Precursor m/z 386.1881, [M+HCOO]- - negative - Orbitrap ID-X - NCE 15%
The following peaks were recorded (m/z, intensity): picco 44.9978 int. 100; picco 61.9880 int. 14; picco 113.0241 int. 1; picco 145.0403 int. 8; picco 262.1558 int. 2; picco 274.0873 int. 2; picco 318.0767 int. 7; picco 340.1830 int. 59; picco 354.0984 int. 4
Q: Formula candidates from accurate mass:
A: C13H32N3O3PS (-0.9 ppm), C20H24FN3O (-1.3 ppm), C12H26ClF2N7 (-2.1 ppm), C15H27N5O2S (+4.0 ppm); 15 CHNOPSFCl formulas within 5 ppm
Q: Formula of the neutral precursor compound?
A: C20H24FN3O
Q: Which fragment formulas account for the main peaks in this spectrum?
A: 340.1830 C20H23FN3O-, 145.0403 C8H5N2O-
Q: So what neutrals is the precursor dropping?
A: CH2O2 (formic acid from the adduct) to 340.1830
Q: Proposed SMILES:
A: CCN(CC)CCN1C(=O)c2ccccc2NC1c1cccc(F)c1
